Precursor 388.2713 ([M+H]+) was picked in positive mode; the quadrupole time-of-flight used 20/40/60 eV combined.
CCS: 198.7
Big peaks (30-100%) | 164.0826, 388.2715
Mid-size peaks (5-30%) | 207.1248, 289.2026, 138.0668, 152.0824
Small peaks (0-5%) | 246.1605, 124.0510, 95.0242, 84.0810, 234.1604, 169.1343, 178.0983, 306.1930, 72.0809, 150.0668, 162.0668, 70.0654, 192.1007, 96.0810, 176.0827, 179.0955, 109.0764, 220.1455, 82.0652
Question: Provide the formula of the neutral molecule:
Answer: C21H33N5O2
Question: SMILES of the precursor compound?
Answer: C1CCN(C(=O)CN2CCCN(c3cncc(OCC4CCCC4)n3)CC2)C1
